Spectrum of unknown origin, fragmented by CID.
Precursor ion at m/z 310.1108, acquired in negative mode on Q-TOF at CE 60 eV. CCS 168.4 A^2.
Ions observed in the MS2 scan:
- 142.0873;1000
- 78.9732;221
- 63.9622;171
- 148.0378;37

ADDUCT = [M-H]-
FORMULA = C15H21NO4S
NAME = 4-[(3-methylphenyl)methanesulfonamido]cyclohexane-1-carboxylic acid
SMILES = Cc1cccc(CS(=O)(=O)NC2CCC(C(=O)O)CC2)c1
